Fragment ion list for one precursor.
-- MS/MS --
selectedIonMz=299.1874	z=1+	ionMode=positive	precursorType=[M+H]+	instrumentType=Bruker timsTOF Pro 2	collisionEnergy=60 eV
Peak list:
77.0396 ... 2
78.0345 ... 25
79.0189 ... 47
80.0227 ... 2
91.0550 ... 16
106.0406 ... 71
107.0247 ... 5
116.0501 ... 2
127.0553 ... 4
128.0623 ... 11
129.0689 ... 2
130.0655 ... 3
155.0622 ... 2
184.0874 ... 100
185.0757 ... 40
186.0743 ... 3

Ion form [M+H]+; neutral M computed as 299.1874 - 1.0073 = 298.1801.
For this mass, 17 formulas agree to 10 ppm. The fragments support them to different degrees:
C17H22N4O +2.6 ppm, 86%
C15H27N2O2P -3.0 ppm, 64%
C16H27ClN2O -3.6 ppm, 60%
C10H19FN10 +7.7 ppm, 70%
C14H26N4OS -8.7 ppm, 61%
Anyone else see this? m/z 79.0189 fits C5H3O+ from C17H22N4O but nothing from C10H19FN10.
Fragment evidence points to C17H22N4O; deviation +2.6 ppm, 9 rings plus double bonds.
Key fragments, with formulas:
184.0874 C11H10N3+, loss of C6H13NO
107.0247 C5H3N2O+, loss of C12H20N2
106.0406 C5H4N3+, loss of C12H19NO
91.0550 C7H7+, loss of C10H16N4O; benzyl/tropylium
79.0189 C5H3O+, loss of C12H20N4
78.0345 C5H4N+, loss of C12H19N3O
Cleavage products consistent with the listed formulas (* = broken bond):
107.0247 *Cc1cc(C(*)=O)[nH]n1
91.0550 *Cc1ccccc1
It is 1-(3-benzyl-1H-pyrazole-5-carbonyl)-3,3-dimethylpiperazine, C17H22N4O; SMILES string CC1(C)CN(C(=O)c2cc(Cc3ccccc3)n[nH]2)CCN1.
